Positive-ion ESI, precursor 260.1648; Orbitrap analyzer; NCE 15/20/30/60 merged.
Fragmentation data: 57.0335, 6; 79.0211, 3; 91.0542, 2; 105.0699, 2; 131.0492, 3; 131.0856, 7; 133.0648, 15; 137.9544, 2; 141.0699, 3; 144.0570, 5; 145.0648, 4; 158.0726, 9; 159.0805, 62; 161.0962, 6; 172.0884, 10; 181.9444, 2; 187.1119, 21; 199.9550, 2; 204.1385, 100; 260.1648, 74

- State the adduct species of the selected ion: [M+H]+
- Suggest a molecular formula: C16H21NO2
- Major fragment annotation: 204.1385 C13H18NO+, 187.1119 C13H15O+, 159.0805 C11H11O+
- Structure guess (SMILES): C1Cc2c(ccc3c2C(CCNC(=O)CC)CC3)O1
- Annotated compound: Ramelteon
